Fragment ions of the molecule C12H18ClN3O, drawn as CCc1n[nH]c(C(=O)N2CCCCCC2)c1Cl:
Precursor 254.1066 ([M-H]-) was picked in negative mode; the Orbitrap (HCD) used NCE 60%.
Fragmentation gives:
#peak_mz;int (%)
72.9719;31
73.9797;100
98.9749;48
129.0218;55
254.1056;21
